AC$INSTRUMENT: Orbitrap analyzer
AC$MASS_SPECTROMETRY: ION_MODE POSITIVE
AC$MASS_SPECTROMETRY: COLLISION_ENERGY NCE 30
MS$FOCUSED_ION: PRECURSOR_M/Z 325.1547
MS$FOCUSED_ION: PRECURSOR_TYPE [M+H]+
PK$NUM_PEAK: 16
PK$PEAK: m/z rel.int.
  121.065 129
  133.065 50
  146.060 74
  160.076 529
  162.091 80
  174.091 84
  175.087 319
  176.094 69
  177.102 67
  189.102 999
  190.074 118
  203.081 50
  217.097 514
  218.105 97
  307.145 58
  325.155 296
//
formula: C19H20N2O3
rdbe: 11
groups: amide, benzene ring
smiles: Cc1ccc(OCC(=O)NN=C2CCOc3c(C)cccc32)cc1
